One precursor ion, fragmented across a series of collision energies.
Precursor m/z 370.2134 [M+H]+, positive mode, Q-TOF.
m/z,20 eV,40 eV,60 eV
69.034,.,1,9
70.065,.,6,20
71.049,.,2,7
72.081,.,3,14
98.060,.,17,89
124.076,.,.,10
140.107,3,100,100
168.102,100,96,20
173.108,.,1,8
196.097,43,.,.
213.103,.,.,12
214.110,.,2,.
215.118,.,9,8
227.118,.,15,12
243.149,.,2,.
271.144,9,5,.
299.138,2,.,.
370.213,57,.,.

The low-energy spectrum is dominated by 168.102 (C9H14NO2+), the high-energy spectrum by 140.107 (C8H14NO+).
Which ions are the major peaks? 227.118 C14H15N2O+; 213.103 C13H13N2O+; 196.097 C10H14NO3+; 168.102 C9H14NO2+; 140.107 C8H14NO+; 98.060 C5H8NO+; 72.081 C4H10N+; 70.065 C4H8N+. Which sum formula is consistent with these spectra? C21H27N3O3. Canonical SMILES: O=C(C1CCC(C(=O)N2CCN(C3CC3)c3ccccc32)O1)N1CCCC1. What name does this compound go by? rac-1-cyclopropyl-4-[(2R,5S)-5-(pyrrolidine-1-carbonyl)oxolane-2-carbonyl]-1,2,3,4-tetrahydroquinoxaline.
